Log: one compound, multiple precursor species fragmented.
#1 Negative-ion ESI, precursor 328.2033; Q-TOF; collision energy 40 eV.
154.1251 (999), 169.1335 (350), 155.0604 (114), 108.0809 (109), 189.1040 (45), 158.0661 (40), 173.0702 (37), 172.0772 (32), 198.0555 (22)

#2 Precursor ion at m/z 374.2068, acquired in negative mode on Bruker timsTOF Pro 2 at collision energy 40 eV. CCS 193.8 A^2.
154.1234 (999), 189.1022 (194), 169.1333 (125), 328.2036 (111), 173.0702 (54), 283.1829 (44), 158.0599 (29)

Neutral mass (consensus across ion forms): 329.2106 from 328.2033 as [M-H]-; 329.2086 from 374.2068 as [M+HCOO]-
- Formula: C19H27N3O2
- Annotated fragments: from the [M-H]- precursor, 189.1040 C11H13N2O-; 169.1335 C9H17N2O-; 155.0604 C10H7N2-; 154.1251 C9H16NO-; 108.0809 C7H10N-
- Structure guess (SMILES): NC(=O)C1Cc2ccccc2CN1CC(=O)NCC1CCCCC1
